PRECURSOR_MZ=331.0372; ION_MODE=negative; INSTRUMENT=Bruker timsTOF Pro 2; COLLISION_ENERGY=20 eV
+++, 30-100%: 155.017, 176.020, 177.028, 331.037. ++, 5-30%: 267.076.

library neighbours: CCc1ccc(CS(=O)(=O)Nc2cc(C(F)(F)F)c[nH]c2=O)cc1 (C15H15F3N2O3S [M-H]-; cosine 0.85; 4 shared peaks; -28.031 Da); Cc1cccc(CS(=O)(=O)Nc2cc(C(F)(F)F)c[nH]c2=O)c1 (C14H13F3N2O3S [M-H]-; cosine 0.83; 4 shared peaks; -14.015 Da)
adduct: [M-H]-
candidate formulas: C13H11F3N2O3S (+0.7 ppm), C11H16F3O4PS (-4.3 ppm), C8H7ClF2N10O (-4.9 ppm); 109 CHNOPSFCl formulas within 10 ppm
formula: C13H11F3N2O3S
fragments: 177.028 C6H4F3N2O-, 155.017 C7H7O2S-
smiles: O=c1[nH]cc(C(F)(F)F)cc1NS(=O)(=O)Cc1ccccc1
